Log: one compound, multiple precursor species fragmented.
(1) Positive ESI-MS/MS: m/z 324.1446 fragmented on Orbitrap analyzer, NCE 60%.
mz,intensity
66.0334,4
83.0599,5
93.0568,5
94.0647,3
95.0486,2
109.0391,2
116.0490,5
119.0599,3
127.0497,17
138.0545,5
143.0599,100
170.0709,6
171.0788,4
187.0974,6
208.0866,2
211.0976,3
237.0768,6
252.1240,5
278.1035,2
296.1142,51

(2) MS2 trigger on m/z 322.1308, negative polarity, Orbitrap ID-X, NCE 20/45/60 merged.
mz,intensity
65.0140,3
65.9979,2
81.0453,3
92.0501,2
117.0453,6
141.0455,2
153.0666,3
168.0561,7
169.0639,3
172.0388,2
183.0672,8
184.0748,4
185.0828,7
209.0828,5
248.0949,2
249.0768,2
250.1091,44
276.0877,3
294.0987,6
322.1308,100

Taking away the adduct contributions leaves 323.1373 from 324.1446 as [M+H]+; 323.1381 from 322.1308 as [M-H]-.
1. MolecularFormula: C17H17N5O2
2. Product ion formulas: from the [M+H]+ precursor, 296.1142 C15H14N5O2+; 187.0974 C10H11N4+; 170.0709 C10H8N3+; 127.0497 C5H7N2O2+; 93.0568 C6H7N+
3. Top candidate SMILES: CCOC(=O)c1cnn(-c2cc(Nc3ccccc3)ncn2)c1C
